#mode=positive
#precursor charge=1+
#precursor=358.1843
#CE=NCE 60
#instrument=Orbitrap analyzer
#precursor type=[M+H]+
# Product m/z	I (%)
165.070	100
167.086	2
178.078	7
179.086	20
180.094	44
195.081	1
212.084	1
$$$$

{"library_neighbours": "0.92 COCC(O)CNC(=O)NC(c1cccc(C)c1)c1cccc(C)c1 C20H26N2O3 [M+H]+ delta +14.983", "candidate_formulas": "C21H27NO2S (+2.2 ppm), C13H23N7O5 (+2.7 ppm), C17H27NO7 (-4.8 ppm); 23 CHNOPSFCl formulas within 5 ppm", "formula": "C21H27NO2S", "groups": "sulfone; secondary amine; benzene ring", "smiles": "Cc1ccc(C(NC2CCCCC2)c2cccc(S(C)(=O)=O)c2)cc1"}
